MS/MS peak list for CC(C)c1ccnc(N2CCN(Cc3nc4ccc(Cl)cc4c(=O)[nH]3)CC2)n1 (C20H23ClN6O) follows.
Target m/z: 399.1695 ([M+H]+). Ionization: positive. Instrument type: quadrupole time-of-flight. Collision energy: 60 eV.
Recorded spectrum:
190.135 (int. 100), 164.119 (int. 76), 149.095 (int. 33), 175.111 (int. 29), 174.103 (int. 19) C10H12N3+, 138.103 (int. 15) C7H12N3+, 82.065 (int. 13) C5H8N+, 148.088 (int. 13), 162.103 (int. 9) C9H12N3+, 160.088 (int. 8) C9H10N3+, 147.080 (int. 8), 146.072 (int. 7) C8H8N3+
CCS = 204.7
